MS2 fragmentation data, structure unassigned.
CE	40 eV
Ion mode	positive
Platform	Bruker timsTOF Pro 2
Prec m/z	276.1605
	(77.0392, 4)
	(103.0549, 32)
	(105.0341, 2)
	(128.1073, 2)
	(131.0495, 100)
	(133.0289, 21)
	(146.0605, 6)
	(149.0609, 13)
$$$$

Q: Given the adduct [M+H]+, what is the neutral mass? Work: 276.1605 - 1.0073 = 275.1532 Da.
How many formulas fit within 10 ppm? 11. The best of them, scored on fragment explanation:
C9H21N7OS +1.4 ppm, 22%
C16H21NO3 +3.9 ppm, 100%
C14H18FN5 -5.1 ppm, 80%
C11H22ClN5O +7.0 ppm, 20%
With C16H21NO3, the peak at m/z 133.0289 becomes C8H5O2+; with C14H18FN5 it stays unassigned.
Taking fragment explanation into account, C16H21NO3 ranks highest (+3.9 ppm; RDBE 7).
My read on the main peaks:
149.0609 C9H9O2+, loss of C7H13NO
146.0605 C9H8NO+, loss of C7H14O2
133.0289 C8H5O2+, loss of C8H17NO
131.0495 C9H7O+, loss of C7H15NO2
103.0549 C8H7+, loss of C8H15NO3
77.0392 C6H5+, loss of C10H17NO3; phenyl
What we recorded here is N-methyl-2-(3-oxo-1,3-dihydro-2-benzofuran-1-yl)-N-(pentan-3-yl)acetamide, with formula C16H21NO3 and SMILES CCC(CC)N(C)C(=O)CC1OC(=O)c2ccccc21.
